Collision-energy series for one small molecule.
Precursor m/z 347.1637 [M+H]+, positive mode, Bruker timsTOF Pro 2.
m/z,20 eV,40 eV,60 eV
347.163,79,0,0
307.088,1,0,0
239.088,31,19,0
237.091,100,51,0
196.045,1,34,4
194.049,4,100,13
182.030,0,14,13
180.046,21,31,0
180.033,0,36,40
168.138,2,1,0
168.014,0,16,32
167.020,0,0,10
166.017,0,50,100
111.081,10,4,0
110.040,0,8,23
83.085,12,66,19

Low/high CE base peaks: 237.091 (C11H14ClN4+) / 166.017 (C7H5ClN3+).
Fragments	237.091 C11H14ClN4+, 194.049 C9H9ClN3+, 180.033 C8H7ClN3+, 166.017 C7H5ClN3+, 111.081 C7H11O+, 83.085 C6H11+
Formula	C18H23ClN4O
Smiles	C1CN(C(=O)CC2CCCC2)CCCN1c1ncc(C#N)cc1Cl
